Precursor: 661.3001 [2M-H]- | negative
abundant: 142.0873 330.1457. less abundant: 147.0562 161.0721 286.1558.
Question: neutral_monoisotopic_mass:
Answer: 331.1532
Question: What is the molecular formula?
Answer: C17H21N3O4
Question: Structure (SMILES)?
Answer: Cn1c(=O)n(CC(=O)NC2(C(=O)O)CCCCC2)c2ccccc21
Question: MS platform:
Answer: Bruker timsTOF Pro 2
Question: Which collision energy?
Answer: 60 eV
Question: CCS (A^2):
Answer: 246.8
